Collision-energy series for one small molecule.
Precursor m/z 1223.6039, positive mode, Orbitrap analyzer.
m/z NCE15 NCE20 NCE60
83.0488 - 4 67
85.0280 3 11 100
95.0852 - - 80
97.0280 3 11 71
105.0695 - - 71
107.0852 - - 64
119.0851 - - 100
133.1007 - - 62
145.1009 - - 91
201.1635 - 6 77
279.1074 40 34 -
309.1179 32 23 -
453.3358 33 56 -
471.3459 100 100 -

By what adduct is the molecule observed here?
[M+H]+
Deduce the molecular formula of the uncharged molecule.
C58H94O27
Ontology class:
Lipids and lipid-like molecules > Prenol lipids
Predicted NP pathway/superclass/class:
Terpenoids / Triterpenoids / Oleanane triterpenoids
Give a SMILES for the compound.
CC1OC(OC2C(OC(=O)C34CCC(C)(C)CC3C3=CCC5C6(C)CC(O)C(OC7OC(CO)C(O)C(O)C7O)C(C)(CO)C6CCC5(C)C3(C)CC4)OC(CO)C(O)C2O)C(O)C(OC2OCC(O)(CO)C2O)C1OC1OCC(O)C(O)C1O
